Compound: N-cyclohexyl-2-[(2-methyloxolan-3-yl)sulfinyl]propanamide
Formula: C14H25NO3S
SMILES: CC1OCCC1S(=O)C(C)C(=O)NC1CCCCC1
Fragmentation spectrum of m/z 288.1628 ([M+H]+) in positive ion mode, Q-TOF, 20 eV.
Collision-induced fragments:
Mass	I	label
155.131	100	C9H17NO+
154.123	32	C9H16NO+
204.105	30	C9H18NO2S+
117.038	25	C5H9OS+
288.163	19	C14H26NO3S+
74.060	19	C3H8NO+
202.090	18	C9H16NO2S+
172.134	12
126.092	11	C7H12NO+
85.065	7	C5H9O+
122.028	4	C3H8NO2S+
77.005	3	C2H5OS+
